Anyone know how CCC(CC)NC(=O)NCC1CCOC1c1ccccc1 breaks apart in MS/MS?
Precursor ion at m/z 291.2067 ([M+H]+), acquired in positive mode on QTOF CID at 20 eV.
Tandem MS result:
86.097:196 117.071:23 128.062:40 131.118:218 143.086:371 143.118:999 161.097:171 178.123:91 291.206:109
